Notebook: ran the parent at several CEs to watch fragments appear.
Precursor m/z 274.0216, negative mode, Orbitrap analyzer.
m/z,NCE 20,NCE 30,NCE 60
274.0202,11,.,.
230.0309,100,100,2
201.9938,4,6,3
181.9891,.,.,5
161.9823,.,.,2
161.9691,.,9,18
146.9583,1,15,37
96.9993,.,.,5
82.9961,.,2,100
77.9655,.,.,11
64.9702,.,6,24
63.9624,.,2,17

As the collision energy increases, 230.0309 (C9H12NO2S2-) gives way to 82.9961 (C4H3S-) as the dominant ion.
Question: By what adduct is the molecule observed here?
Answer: [M-H]-
Question: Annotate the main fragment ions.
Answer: 230.0309 C9H12NO2S2-; 161.9691 C4H4NO2S2-; 146.9583 C4H3O2S2-; 82.9961 C4H3S-; 77.9655 NO2S-; 64.9702 HO2S-; 63.9624 O2S-
Question: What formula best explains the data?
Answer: C10H13NO4S2
Question: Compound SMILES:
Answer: O=C(O)C1CCCN(S(=O)(=O)c2cccs2)C1
